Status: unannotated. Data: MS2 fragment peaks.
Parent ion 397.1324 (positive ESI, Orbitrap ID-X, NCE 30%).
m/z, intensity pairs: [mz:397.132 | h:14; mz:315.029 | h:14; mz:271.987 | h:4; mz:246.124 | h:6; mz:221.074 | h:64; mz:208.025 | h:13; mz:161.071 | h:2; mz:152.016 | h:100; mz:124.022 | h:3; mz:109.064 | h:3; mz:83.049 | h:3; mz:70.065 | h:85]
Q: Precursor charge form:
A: [M+H]+
Q: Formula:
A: C20H20N4O3S
Q: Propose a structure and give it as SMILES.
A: C1(c2nc(-c3ccccc3OC)no2)CCCN1C(=O)CSc1ccncc1
Q: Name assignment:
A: 1-{2-[3-(2-METHOXYPHENYL)-1,2,4-OXADIAZOL-5-YL]PYRROLIDIN-1-YL}-2-(PYRIDIN-4-YLSULFANYL)ETHAN-1-ONE
